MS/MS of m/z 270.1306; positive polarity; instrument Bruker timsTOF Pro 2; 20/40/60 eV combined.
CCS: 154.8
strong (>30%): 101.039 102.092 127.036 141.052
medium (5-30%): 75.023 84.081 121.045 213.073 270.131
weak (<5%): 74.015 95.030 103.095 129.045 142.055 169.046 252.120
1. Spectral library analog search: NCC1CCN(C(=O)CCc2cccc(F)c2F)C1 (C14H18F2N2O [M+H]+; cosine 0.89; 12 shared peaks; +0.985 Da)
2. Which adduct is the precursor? [M+H]+
3. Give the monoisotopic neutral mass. 269.1227
4. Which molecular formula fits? C14H17F2NO2
5. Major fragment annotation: 213.073 C11H11F2O2+, 141.052 C8H7F2+, 127.036 C7H5F2+, 102.092 C5H12NO+, 101.039 C8H5+
6. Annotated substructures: amide; alcohol; benzene ring; aryl fluoride
7. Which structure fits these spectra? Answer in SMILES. C(CO)N(C(=O)CCc1c(F)cccc1F)C1CC1
